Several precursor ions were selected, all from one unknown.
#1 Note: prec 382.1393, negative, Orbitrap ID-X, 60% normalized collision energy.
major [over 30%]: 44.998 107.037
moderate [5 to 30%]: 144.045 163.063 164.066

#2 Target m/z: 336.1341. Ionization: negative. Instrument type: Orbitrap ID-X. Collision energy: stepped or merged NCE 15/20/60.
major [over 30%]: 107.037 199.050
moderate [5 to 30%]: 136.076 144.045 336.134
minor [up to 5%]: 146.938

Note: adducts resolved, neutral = 337.1411 from 382.1393 as [M+HCOO]-, 337.1414 from 336.1341 as [M-H]-.
1. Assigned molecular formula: C19H19N3O3
2. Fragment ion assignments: from the [M-H]- precursor, 199.050 C11H7N2O2-; 144.045 C9H6NO-; 136.076 C8H10NO-; 107.037 C6H5NO-
3. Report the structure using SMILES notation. n1ccc(CNC(=O)Nc2ccc(OCC)cc2)cc1-c1ccco1
